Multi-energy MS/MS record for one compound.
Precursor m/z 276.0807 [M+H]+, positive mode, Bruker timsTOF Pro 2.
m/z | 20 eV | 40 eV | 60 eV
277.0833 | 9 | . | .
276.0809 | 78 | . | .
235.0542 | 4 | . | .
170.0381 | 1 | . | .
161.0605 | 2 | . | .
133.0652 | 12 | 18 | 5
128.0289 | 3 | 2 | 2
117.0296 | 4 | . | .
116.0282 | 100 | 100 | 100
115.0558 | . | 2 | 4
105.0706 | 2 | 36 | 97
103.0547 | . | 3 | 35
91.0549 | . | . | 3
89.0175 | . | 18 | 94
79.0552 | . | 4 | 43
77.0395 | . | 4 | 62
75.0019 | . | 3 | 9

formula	C13H13N3O2S
smiles	Cc1nsc(NC(=O)C2COc3ccccc3C2)n1
